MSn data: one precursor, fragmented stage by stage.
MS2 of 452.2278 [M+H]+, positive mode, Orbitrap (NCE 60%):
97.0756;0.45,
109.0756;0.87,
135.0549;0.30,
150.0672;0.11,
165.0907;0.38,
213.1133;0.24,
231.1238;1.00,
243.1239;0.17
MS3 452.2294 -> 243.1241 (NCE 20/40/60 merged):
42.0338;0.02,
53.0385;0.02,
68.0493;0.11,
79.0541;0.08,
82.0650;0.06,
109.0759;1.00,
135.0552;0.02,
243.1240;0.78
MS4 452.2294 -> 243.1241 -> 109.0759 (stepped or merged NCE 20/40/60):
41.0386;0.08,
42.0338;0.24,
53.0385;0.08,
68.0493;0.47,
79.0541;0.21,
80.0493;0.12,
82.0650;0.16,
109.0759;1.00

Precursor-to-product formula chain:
C24H30N5O4+ -(C11H15NO3)-> C13H15N4O+ -(C7H6N2O)-> C6H9N2+
Formula: C24H29N5O4
Smiles: c1(CCNC(=O)Cn2c(-n3nc(C)cc3C)nc3c(c2=O)CCC3)ccc(OC)c(OC)c1
